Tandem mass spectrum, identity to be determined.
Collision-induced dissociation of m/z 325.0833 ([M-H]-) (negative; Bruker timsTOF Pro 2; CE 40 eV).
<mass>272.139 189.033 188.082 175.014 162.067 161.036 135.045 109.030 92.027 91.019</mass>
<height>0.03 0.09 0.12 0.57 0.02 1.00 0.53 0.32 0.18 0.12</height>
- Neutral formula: C17H14N2O5
- Predicted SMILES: Cn1c(=O)oc2cc(NC(=O)c3cccc4c3OCCO4)ccc21
